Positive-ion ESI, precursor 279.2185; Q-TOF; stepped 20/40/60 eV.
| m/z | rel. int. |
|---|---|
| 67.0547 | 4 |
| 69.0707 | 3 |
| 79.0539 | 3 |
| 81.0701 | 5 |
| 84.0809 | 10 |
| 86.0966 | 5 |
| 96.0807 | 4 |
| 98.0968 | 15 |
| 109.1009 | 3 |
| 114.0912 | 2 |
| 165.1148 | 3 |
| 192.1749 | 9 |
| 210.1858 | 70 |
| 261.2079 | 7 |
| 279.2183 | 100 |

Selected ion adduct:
[M+H]+
Best-fit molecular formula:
C15H26N4O
Give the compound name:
1-cyclopentyl-3-[4-(1H-1,2,4-triazol-1-yl)piperidin-1-yl]propan-2-ol
Connectivity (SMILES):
C1CCC(CC(O)CN2CCC(n3cncn3)CC2)C1
